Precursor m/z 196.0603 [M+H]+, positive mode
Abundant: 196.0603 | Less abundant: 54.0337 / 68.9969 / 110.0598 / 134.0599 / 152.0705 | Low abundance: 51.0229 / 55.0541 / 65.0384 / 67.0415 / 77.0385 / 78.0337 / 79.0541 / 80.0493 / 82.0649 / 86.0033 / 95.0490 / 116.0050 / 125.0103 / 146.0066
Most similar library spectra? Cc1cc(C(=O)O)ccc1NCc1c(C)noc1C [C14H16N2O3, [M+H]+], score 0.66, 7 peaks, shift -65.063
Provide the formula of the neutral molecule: C9H9NO4
Functional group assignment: carboxylic acid, pyridine
Identify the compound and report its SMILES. c1c(O)c(C(=O)O)c2n(c1=O)CCC2
What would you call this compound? 7-hydroxy-5-oxo-1,2,3,5-tetrahydroindolizine-8-carboxylic acid
Instrument: Orbitrap ID-X, MSn scans merged into one pseudo-MS2
Collision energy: merged NCE 20/40/60
